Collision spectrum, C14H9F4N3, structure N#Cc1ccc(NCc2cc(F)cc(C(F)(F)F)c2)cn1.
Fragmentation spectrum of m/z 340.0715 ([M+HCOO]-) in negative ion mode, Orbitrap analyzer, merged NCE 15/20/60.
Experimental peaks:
# TALL (over 30%)
163.0180 [C7H3F4-] 294.0658 [C14H8F4N3-]
# MEDIUM (5 to 30%)
103.0304 [C6H3N2-] 143.0117 [C7H2F3-]
